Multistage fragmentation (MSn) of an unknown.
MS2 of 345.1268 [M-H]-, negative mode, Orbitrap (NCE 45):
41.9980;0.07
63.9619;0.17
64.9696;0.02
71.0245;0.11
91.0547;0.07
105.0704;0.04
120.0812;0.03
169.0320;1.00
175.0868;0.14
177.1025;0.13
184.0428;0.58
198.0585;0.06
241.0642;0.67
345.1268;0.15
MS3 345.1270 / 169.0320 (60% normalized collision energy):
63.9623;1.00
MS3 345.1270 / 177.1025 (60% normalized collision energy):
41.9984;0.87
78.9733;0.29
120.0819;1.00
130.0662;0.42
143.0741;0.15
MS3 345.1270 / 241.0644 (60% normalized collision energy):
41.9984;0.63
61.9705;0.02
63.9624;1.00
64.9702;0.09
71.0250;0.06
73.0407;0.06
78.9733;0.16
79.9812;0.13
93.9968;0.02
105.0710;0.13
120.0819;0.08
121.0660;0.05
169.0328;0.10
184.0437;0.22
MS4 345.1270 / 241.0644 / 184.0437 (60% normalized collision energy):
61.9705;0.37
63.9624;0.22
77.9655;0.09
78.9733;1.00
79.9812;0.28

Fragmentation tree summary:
C18H21N2O3S-, minus C10H12N2O gives C8H9O2S-
C18H21N2O3S-, minus C8H8O2S gives C10H13N2O-
C18H21N2O3S-, minus C8H8 gives C10H13N2O3S-, minus C2H3NO gives C8H10NO2S-
1. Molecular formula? C18H22N2O3S
2. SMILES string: Cc1ccc(C)c(S(=O)(=O)NCC(=O)NCCc2ccccc2)c1
